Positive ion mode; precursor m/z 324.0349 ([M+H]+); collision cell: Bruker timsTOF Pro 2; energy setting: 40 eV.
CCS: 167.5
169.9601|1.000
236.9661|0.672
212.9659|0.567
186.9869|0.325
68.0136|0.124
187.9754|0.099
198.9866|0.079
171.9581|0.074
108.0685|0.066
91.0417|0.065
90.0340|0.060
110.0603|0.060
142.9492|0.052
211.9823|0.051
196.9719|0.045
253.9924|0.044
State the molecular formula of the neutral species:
C13H14BrN3O2
Report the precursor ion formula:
C13H15BrN3O2+
What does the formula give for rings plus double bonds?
8
Predicted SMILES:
Cc1cnc(NC(=O)c2cc(C(C)C)no2)c(Br)c1
